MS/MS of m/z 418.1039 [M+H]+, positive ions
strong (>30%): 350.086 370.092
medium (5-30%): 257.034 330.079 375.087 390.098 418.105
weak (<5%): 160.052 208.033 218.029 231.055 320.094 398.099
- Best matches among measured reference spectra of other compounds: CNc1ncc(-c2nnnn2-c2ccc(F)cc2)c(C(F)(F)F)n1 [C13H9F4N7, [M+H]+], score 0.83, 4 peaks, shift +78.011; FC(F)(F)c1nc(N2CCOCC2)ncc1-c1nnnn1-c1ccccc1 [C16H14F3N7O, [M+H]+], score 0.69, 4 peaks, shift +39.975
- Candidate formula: C18H11F4N7O
- Candidate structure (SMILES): O=C(Nc1cccc(-c2nnn[nH]2)c1)c1cnn(-c2ccc(F)cc2)c1C(F)(F)F
- Which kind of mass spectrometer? Bruker timsTOF Pro 2
- Collision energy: 20 eV
- Collision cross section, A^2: 202.2
